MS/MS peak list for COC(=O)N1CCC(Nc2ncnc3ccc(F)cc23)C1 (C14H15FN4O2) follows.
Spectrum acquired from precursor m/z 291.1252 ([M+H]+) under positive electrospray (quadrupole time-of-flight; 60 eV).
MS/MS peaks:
82.066|0.095
95.030|0.025
100.019|0.090
110.041|0.035
120.025|0.276
122.040|0.050
137.052|0.057
146.041|0.038
147.036|1.000
149.052|0.142
161.052|0.032
163.067|0.064
164.063|0.271
175.068|0.062
176.064|0.169
186.060|0.026
187.067|0.150
188.063|0.432
190.042|0.041
202.078|0.102
